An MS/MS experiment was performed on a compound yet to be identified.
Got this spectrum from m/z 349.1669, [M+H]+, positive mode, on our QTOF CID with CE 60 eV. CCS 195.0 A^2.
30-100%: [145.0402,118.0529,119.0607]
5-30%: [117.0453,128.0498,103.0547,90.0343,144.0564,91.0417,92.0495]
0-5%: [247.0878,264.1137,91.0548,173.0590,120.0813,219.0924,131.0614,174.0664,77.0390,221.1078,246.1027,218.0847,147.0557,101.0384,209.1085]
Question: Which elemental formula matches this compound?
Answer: C20H20N4O2
Question: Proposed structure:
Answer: O=C(NC(Cc1ccccc1)C(=O)NC1CC1)c1c[nH]c2ncccc12
